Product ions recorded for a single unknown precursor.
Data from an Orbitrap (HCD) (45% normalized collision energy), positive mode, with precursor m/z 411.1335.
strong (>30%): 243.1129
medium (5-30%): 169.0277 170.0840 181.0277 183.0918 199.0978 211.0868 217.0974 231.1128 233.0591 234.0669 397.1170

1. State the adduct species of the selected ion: [M+H]+
2. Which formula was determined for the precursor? C20H20ClN6O2+
3. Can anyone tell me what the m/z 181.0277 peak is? C7H6ClN4+
4. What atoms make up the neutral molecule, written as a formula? C20H19ClN6O2
5. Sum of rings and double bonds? 14
6. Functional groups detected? ester; methoxy; benzene ring; piperidine; imidazole; pyrimidine; aryl chloride
7. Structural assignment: COC(=O)c1ccc2nc(C3CCN(c4ncnc5[nH]cc(Cl)c45)CC3)[nH]c2c1
